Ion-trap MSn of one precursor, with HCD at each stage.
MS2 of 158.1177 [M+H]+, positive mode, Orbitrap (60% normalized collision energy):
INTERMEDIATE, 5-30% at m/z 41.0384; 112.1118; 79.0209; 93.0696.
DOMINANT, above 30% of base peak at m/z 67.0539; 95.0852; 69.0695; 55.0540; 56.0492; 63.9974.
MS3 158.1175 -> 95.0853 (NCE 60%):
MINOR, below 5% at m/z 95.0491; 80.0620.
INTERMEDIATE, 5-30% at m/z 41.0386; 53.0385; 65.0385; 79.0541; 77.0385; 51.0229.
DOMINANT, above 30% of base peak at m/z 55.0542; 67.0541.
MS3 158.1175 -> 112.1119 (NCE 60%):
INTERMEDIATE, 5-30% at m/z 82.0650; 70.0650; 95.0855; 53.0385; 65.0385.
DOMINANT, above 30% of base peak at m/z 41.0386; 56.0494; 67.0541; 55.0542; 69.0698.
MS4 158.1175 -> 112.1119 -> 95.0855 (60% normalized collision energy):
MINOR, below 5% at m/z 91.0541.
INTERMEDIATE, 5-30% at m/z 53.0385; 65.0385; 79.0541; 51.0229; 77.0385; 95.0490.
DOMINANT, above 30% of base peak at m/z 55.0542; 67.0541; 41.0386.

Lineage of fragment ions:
C8H16NO2+ -(CH5NO2)-> C7H11+
C8H16NO2+ -(CH2O2)-> C7H14N+ -(H3N)-> C7H11+
Formula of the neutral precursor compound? C8H15NO2. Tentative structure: O=C(O)C1CCC(C)C(C)N1.
